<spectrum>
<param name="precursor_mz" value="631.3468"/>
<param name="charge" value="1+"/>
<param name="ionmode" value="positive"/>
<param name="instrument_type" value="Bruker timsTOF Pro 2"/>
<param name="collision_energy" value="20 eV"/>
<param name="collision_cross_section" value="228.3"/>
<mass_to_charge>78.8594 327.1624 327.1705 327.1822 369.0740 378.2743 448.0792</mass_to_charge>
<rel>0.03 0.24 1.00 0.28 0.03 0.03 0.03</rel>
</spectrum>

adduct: [2M+Na]+
formula: C17H24N2O3
